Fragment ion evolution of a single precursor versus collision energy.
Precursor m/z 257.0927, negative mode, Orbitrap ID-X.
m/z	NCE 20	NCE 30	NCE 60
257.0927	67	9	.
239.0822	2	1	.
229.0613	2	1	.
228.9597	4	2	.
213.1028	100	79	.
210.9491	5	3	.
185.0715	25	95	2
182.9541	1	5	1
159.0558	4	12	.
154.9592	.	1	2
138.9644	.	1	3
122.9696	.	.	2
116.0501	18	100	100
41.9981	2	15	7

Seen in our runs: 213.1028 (C13H13N2O-) tops the low-energy scan, 116.0501 (C8H6N-) tops the high-energy scan.
ADDUCT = [M-H]-
FRAGMENTS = 213.1028 C13H13N2O-, 185.0715 C11H9N2O-, 159.0558 C9H7N2O-, 116.0501 C8H6N-, 41.9981 CNO-
FORMULA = C14H14N2O3
SMILES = O=C(NC1(C(=O)O)CCC1)c1cc2ccccc2[nH]1
